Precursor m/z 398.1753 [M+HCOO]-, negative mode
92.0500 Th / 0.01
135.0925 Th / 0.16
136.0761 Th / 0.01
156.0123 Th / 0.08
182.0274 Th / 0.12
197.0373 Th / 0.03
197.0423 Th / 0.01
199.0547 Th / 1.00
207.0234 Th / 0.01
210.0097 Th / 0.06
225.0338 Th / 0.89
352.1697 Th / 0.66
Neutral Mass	353.1773
Candidate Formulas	C17H27N3O3S (-0.6 ppm), C10H24FN9O2S (+3.8 ppm), C22H24FNO2 (-5.7 ppm); 43 CHNOPSFCl formulas within 10 ppm
Formula	C17H27N3O3S
Fragments	352.1697 C17H26N3O3S-; 225.0338 C9H9N2O3S-; 210.0097 C8H6N2O3S-; 199.0547 C8H11N2O2S-; 182.0274 C8H8NO2S-; 156.0123 C6H6NO2S-; 135.0925 C8H11N2-
Groups	sulfonamide; urea; benzene ring; long alkyl chain
Smiles	CC(NC(=O)NC1CCCCCCC1)c1cccc(S(N)(=O)=O)c1
Instrument	Bruker timsTOF Pro 2
Collision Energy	40 eV
Ccs	196.4
